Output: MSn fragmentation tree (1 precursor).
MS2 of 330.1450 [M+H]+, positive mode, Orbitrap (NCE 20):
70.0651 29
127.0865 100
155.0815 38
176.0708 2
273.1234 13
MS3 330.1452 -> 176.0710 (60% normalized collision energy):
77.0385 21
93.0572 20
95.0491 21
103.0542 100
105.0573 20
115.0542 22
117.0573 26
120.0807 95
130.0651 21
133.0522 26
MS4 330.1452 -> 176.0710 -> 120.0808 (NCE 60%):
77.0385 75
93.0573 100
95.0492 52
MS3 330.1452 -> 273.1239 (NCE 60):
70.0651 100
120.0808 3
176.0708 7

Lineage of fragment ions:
C17H20N3O4+ -(C7H10N2O2)-> C10H10NO2+ -(C2O2)-> C8H10N+
C17H20N3O4+ -(C2H3NO)-> C15H17N2O3+
1. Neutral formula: C17H19N3O4
2. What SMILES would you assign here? NCC(=O)N1CCCC1C(=O)Nc1ccc2c(C)cc(=O)oc2c1
